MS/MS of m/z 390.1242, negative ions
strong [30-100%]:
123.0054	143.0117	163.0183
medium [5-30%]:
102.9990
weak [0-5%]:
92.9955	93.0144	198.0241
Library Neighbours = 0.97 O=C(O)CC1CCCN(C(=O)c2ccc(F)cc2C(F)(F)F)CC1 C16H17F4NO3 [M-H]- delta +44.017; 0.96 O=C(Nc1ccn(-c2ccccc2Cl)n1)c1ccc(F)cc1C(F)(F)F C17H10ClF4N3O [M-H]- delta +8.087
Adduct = [M-H]-
Neutral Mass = 391.1308
Formula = C20H17F4N3O
Smiles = Cc1ccc(C)c(-n2ncc(NC(=O)c3ccc(F)cc3C(F)(F)F)c2C)c1
Name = N-[1-(2,5-dimethylphenyl)-5-methyl-1H-pyrazol-4-yl]-4-fluoro-2-(trifluoromethyl)benzamide
Instrument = Bruker timsTOF Pro 2
Collision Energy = 60 eV
Ccs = 193.9
